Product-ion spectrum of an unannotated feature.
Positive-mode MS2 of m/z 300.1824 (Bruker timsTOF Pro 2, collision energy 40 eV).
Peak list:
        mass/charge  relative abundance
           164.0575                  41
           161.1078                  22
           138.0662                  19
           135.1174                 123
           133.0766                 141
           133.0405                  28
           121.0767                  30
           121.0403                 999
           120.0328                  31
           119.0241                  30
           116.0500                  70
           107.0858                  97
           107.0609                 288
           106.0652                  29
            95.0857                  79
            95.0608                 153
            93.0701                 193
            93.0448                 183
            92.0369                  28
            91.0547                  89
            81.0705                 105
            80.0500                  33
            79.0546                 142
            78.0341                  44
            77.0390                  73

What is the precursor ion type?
[M+H]+
The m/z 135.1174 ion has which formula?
C10H15+
From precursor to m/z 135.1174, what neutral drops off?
C6H7N5O
Which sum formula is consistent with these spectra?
C16H21N5O
Number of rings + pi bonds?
9
Give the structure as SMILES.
O=C(NC1CCCCC12CCCC2)c1ccc2nnnn2c1
